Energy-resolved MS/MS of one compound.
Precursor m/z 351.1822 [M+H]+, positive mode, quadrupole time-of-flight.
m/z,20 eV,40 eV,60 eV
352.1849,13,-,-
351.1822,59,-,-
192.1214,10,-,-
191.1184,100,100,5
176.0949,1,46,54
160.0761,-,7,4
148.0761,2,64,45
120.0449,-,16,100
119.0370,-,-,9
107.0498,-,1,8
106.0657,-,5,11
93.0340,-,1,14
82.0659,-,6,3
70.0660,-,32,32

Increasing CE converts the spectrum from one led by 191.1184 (C11H15N2O+) to one led by 120.0449 (C7H6NO+).
{"fragments": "191.1184 C11H15N2O+, 176.0949 C10H12N2O+, 148.0761 C9H10NO+, 120.0449 C7H6NO+, 106.0657 C7H8N+, 93.0340 C6H5O+, 70.0660 C4H8N+", "formula": "C20H22N4O2", "smiles": "Cn1c(CN2CCN(c3ccccc3O)CC2)nc2ccccc2c1=O", "name": "2-{[4-(2-hydroxyphenyl)piperazin-1-yl]methyl}-3-methyl-3,4-dihydroquinazolin-4-one"}
